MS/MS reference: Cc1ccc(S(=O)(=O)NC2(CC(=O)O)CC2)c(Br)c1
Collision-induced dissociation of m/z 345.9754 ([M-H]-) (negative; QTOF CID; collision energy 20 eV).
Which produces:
Mass,Abundance
78.919,100
222.059,40
182.983,6
345.976,6
301.983,3
182.998,3
CCS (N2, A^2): 228.5
